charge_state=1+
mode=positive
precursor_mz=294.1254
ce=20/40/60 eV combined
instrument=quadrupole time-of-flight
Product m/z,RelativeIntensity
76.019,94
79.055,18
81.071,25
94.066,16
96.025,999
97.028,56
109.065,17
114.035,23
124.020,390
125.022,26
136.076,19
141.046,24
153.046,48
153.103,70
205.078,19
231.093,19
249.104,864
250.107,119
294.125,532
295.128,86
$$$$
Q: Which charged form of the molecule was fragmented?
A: [M+H]+
Q: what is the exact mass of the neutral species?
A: 293.1176
Q: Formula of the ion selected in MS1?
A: C14H17FN3O3+
Q: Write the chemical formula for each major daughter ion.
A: 249.104 C13H14FN2O2+, 153.103 C8H13N2O+, 153.046 C7H6FN2O+, 124.020 C6H3FNO+, 96.025 C5H3FN+
Q: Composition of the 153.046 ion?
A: C7H6FN2O+
Q: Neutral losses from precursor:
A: CH3NO (formamide (or NH3 + CO)) to 249.104
Q: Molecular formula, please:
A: C14H16FN3O3
Q: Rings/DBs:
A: 8
Q: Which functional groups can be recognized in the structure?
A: amide; pyridine; pyrrolidine; aryl fluoride
Q: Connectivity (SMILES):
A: NC(=O)C12CCOCC1CN(C(=O)c1ccc(F)cn1)C2
